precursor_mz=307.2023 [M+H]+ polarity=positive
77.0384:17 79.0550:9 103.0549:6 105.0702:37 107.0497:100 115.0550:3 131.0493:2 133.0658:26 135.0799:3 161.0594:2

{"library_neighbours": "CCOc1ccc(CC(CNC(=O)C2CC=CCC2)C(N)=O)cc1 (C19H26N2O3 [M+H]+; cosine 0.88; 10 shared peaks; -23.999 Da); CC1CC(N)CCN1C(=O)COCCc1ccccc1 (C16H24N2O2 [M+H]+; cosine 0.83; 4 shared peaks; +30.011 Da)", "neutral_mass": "306.1943", "formula": "C17H26N2O3", "diagnostic_ions": "107.0497 = hydroxybenzyl, 77.0384 = phenyl", "name": "3-(2,2-dimethylpropanamido)-2-[(4-ethoxyphenyl)methyl]propanamide", "smiles": "CCOc1ccc(CC(CNC(=O)C(C)(C)C)C(N)=O)cc1", "instrument": "Bruker timsTOF Pro 2", "collision_energy": "60 eV", "ccs": "178.2"}
